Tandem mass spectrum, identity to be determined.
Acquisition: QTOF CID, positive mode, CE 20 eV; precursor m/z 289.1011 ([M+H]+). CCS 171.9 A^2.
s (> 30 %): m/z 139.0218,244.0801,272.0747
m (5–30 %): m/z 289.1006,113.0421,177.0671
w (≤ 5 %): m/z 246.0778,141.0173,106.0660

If [M+H]+ is correct, the neutral compound is 289.1011 - 1.0073 = 288.0938 Da.
With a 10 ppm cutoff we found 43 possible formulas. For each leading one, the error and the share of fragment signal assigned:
C12H17FN2O3S -2.0 ppm, 98%
C15H16N2O2S +2.0 ppm, 96%
C8H13FN8OS +7.3 ppm, 69%
Coverage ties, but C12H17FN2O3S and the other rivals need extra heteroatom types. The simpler C15H16N2O2S is right (+2.0 ppm; RDBE 9).
Product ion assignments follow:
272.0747 C15H14NO2S+, loss of ammonia (H3N)
244.0801 C14H14NOS+, loss of formamide (or NH3 + CO) (CH3NO)
177.0671 C9H9N2O2+, loss of C6H8S
139.0218 C7H7OS+, loss of C8H10N2O
113.0421 C6H9S+, loss of C9H8N2O2
Identified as N-[4-(carbamoylmethyl)phenyl]-2,5-dimethylthiophene-3-carboxamide (C15H16N2O2S); SMILES: Cc1cc(C(=O)Nc2ccc(CC(N)=O)cc2)c(C)s1
